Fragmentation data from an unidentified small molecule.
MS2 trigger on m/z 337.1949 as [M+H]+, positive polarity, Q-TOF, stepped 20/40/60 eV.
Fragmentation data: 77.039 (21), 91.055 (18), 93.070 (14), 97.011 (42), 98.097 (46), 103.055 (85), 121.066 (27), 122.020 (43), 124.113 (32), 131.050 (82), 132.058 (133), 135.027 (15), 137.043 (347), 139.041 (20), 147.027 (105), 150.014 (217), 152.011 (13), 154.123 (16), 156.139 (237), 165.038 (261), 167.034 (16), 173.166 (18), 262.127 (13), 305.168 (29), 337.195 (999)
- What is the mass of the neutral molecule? 336.1871
- Precursor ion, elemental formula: C18H29N2O2S+
- Major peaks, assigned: 165.038 C9H9OS+; 156.139 C9H18NO+; 150.014 C8H6OS+; 137.043 C8H9S+; 132.058 C9H8O+
- Interpret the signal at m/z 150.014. C8H6OS+
- Precursor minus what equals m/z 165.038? C9H20N2O
- Chemical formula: C18H28N2O2S
- Total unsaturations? 6
- Which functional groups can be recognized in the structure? amide, methoxy, tertiary amine, piperidine, thiophene
- Report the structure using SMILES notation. COCCN1CCC(CNC(=O)C2CC2c2ccc(C)s2)CC1
